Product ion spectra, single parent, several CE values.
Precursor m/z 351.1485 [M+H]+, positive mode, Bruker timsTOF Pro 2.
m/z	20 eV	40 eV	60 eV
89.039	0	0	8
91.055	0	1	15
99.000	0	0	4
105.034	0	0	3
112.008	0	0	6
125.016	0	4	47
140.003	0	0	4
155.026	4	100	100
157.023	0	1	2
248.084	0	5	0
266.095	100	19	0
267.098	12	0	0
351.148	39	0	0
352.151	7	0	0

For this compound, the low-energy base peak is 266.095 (C14H17ClNO2+) and the high-energy base peak is 155.026 (C8H8ClO+).
Give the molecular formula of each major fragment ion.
266.095 C14H17ClNO2+, 155.026 C8H8ClO+, 125.016 C7H6Cl+, 91.055 C7H7+
What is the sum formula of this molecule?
C18H23ClN2O3
What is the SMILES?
COc1ccc(Cl)c(CN2C(C(=O)NC3CC3)CC3OCCC32)c1
